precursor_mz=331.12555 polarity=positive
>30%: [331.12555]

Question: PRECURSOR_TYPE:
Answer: [M+H]+
Question: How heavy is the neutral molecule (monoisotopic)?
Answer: 330.1184
Question: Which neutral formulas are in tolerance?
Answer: C13H22N4O2S2 (-0.4 ppm), C19H20FO2P (-0.7 ppm), C20H20ClFO (-1.2 ppm), C9H19FN4O8 (-1.3 ppm), C14H23N2O3PS (+4.8 ppm); 35 CHNOPSFCl formulas within 5 ppm
Question: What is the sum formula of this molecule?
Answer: C13H22N4O2S2
Question: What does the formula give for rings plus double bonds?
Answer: 5
Question: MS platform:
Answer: Orbitrap ID-X
Question: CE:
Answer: NCE 20%
